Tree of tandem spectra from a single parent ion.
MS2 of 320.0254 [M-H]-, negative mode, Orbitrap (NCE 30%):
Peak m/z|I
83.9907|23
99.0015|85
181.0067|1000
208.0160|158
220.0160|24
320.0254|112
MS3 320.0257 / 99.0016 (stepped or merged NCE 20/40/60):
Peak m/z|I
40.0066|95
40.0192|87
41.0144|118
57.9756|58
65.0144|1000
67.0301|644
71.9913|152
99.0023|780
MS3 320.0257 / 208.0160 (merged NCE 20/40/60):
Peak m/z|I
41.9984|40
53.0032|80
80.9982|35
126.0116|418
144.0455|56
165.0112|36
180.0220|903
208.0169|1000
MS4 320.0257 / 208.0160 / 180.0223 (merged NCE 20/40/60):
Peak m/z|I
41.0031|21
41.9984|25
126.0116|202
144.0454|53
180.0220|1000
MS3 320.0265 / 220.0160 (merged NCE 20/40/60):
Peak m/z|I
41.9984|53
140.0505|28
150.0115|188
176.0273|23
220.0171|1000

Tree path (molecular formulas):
C14H11ClN3O2S-, minus C11H8ClNO2 gives C3H3N2S-
Formula	C14H12ClN3O2S
Smiles	O=C(Nc1nccs1)C1CC(=O)N(c2cccc(Cl)c2)C1
Name	1-(3-chlorophenyl)-5-oxo-N-(1,3-thiazol-2-yl)-3-pyrrolidinecarboxamide
